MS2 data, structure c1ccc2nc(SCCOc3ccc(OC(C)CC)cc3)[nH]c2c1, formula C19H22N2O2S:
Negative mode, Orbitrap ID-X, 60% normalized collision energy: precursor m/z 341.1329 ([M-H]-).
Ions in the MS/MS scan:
(108.0216; 100) [C6H4O2-]
(117.0459; 5) [C7H5N2-]
(149.0179; 28) [C7H5N2S-]
(175.0337; 6) [C9H7N2S-]
